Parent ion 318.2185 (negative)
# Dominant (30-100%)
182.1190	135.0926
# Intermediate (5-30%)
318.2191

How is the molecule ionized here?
[M-H]-
Formula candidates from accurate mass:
C18H29N3O2 (-0.6 ppm), C13H30ClN7 (+2.1 ppm), C16H34NO3P (-5.8 ppm), C17H34ClNO2 (-6.4 ppm), C14H25N9 (+7.8 ppm); 9 CHNOPSFCl formulas within 10 ppm
Molecular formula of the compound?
C18H29N3O2
Formula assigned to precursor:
C18H28N3O2-
Please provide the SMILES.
Cc1cc(C)c(NC(=O)NC(C)(CO)C2CCCCC2)c(C)n1
Which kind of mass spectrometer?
Bruker timsTOF Pro 2
Collision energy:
stepped 20/40/60 eV
Collision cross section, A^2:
182.5
